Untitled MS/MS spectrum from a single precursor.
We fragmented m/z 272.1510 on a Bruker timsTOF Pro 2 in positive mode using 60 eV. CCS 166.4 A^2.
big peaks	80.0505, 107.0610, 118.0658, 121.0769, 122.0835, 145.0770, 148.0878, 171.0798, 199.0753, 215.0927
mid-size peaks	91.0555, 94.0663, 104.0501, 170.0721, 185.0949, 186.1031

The [M+H]+ assignment implies a neutral mass of 272.1510 - 1.0073 = 271.1437 Da.
Mass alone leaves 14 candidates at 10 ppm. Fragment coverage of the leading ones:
C14H17N5O +1.5 ppm, 100%
C11H18FN5O2 -2.7 ppm, 68%
C12H22N3O2P -4.6 ppm, 68%
Note: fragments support C14H17N5O best. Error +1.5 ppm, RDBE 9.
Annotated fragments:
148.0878 C8H10N3+, loss of C6H8N2O
145.0770 C9H9N2+, loss of C5H9N3O
122.0835 C7H10N2+, loss of C7H8N3O
121.0769 C7H9N2+, loss of C7H9N3O
107.0610 C6H7N2+, loss of C8H11N3O
Solution: 2-methyl-6-(2,5,6-trimethylpyrimidin-4-yl)-5H,6H,7H-pyrrolo[3,4-d]pyrimidin-4-ol (C14H17N5O), SMILES Cc1nc(O)c2c(n1)CN(c1nc(C)nc(C)c1C)C2.
